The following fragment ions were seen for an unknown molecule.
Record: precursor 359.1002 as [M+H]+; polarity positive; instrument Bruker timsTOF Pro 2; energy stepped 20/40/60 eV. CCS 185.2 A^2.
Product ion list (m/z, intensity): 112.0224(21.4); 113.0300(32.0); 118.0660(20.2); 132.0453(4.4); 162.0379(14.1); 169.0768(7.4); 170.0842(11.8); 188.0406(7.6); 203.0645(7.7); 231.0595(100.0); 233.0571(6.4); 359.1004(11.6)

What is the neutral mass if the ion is [M+H]+? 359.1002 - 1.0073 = 358.0929 Da.
120 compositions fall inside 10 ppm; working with C17H18N4OS2 (+2.0 ppm; RDBE 11).
Going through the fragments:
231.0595 C12H11N2OS+, loss of C5H8N2S
203.0645 C11H11N2S+, loss of C6H8N2OS
188.0406 C10H8N2S+, loss of C7H11N2OS
132.0453 C8H6NO+, loss of C9H13N3S2
118.0660 C8H8N+, loss of C9H11N3OS2
113.0300 C5H7NS+, loss of C12H12N3OS
112.0224 C5H6NS+, loss of C12H13N3OS
Here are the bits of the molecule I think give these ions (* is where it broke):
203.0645 *c1cccc(NCc2nc(C)cs2)c1
188.0406 *c1cccc(NCc2nc(*)cs2)c1
132.0453 *CNc1cccc(C(*)=O)c1
ID: c1c(NCc2nc(C)cs2)cccc1C(=O)NC(C)c1nccs1  FORMULA: C17H18N4OS2
